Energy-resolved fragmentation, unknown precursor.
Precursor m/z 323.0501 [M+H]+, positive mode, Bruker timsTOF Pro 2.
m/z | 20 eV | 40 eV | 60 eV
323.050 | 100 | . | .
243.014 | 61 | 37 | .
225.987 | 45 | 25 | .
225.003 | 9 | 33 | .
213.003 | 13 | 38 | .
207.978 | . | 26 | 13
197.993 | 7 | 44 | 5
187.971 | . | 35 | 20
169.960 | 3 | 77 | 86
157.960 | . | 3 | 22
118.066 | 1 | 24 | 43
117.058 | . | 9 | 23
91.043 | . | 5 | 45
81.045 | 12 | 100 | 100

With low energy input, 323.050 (C13H16BrN4O+) is the prominent product ion; with high energy input, 81.045 (C4H5N2+) is.
Fragments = 243.014 C9H12BrN2O+, 225.987 C9H9BrNO+, 225.003 C9H10BrN2+, 213.003 C8H10BrN2+, 207.978 C9H7BrN+, 197.993 C8H9BrN+, 187.971 C6H7BrNO+, 169.960 C6H5BrN+
Formula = C13H15BrN4O
Smiles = Brc1cncc(C2OCCC2NCc2cc[nH]n2)c1
Name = (2R,3S)-2-(5-bromopyridin-3-yl)-N-[(1H-pyrazol-3-yl)methyl]oxolan-3-amine
